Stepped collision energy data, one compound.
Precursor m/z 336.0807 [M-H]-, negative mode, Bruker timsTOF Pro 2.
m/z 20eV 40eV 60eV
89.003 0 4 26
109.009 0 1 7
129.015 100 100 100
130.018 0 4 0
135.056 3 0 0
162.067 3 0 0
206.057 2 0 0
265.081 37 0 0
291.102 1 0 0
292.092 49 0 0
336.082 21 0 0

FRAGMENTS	292.092 C14H12F2N3O2-, 129.015 C6H3F2O-, 89.003 C6HO-
FORMULA	C15H13F2N3O4
SMILES	O=C(O)c1cc(C(=O)N2CCC(Oc3cc(F)cc(F)c3)C2)n[nH]1
